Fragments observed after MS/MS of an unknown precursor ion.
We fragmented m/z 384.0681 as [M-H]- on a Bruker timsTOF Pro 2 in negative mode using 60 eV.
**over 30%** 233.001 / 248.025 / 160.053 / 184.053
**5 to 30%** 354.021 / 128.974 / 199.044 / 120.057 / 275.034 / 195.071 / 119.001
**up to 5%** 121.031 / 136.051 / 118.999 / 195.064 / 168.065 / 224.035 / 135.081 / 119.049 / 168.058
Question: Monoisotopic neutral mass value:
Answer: 385.0751
Question: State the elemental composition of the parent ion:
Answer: C17H19ClNO5S-
Question: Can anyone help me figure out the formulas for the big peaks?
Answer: 354.021 C15H13ClNO5S-, 199.044 C9H11O3S-, 160.053 C7H11ClNO-, 135.081 C9H11O-, 119.049 C8H7O-
Question: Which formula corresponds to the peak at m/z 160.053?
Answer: C7H11ClNO-
Question: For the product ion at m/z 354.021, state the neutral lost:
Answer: C2H6
Question: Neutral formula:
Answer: C17H20ClNO5S
Question: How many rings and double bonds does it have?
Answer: 8
Question: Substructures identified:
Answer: methoxy, aniline nitrogen, sulfonamide, benzene ring, aryl chloride
Question: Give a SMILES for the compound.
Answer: CCc1cc(S(=O)(=O)Nc2cc(OC)c(Cl)cc2OC)ccc1OC
